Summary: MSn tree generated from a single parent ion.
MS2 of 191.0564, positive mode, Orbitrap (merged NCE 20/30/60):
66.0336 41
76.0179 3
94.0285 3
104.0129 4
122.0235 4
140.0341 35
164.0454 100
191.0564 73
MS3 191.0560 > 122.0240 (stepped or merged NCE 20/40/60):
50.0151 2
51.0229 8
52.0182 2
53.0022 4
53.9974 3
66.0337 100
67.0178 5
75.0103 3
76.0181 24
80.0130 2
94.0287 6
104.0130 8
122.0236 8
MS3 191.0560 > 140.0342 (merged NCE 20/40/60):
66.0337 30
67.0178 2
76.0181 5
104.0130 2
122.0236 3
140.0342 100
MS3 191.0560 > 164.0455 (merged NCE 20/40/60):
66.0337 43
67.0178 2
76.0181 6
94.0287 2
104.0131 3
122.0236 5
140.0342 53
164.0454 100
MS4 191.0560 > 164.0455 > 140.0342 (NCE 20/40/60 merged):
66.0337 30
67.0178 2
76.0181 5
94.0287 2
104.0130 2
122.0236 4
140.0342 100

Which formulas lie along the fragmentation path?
C8H7N4O2+ -(C2H3N3)-> C6H4NO2+
C8H7N4O2+ -(CHN)-> C7H6N3O2+
{"adduct": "[M+H]+", "formula": "C8H6N4O2", "smiles": "O=C(O)c1ccnc(-n2cncn2)c1"}
